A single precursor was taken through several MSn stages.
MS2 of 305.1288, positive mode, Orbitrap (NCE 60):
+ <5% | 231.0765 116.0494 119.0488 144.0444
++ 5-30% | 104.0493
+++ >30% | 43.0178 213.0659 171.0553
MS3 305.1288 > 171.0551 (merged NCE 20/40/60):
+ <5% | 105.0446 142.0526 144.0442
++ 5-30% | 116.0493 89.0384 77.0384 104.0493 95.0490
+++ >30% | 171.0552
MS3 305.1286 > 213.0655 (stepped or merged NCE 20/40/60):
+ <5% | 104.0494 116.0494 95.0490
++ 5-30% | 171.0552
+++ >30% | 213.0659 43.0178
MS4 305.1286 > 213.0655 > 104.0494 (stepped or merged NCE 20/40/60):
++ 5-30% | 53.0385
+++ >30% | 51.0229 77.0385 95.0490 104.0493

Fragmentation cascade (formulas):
C19H17N2O2+ -(C9H10O)-> C10H7N2O+
C19H17N2O2+ -(C7H8)-> C12H9N2O2+
Which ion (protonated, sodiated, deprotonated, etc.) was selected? [M+H]+. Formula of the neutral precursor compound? C19H16N2O2. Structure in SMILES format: CC(=O)c1nn(-c2ccccc2)cc1C(=O)c1ccc(C)cc1.
